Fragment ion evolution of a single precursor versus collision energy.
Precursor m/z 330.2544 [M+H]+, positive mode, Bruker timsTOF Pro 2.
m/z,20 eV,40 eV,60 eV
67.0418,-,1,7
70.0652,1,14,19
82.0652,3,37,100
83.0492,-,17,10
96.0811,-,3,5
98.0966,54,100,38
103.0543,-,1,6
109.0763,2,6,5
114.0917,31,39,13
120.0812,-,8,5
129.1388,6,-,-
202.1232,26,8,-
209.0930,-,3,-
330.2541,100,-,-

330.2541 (C20H32N3O+) rules the low-energy spectrum, and 82.0652 (C5H8N+) rules the high-energy one.
Fragments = 202.1232 C13H16NO+, 114.0917 C6H12NO+, 98.0966 C6H12N+, 83.0492 C5H7O+, 82.0652 C5H8N+, 70.0652 C4H8N+
Formula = C20H31N3O
Name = 2-methyl-N-{2-[methyl(1-methylpiperidin-4-yl)amino]-1-phenylethyl}cyclopropane-1-carboxamide
Smiles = CC1CC1C(=O)NC(CN(C)C1CCN(C)CC1)c1ccccc1
